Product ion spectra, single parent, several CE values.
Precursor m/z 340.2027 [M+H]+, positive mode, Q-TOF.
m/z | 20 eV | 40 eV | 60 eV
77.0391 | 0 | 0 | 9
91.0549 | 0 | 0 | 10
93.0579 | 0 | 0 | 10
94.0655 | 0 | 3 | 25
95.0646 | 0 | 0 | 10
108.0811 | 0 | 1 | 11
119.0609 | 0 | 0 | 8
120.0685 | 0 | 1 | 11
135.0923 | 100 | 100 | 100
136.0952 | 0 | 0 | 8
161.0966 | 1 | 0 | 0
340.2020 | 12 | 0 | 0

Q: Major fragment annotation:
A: 135.0923 C8H11N2+; 120.0685 C7H8N2+; 108.0811 C7H10N+; 94.0655 C6H8N+; 93.0579 C6H7N+; 91.0549 C7H7+
Q: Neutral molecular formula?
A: C20H25N3O2
Q: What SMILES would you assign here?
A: Cn1ncc2c1CCCC2NC(=O)C1(c2ccccc2)CCOCC1
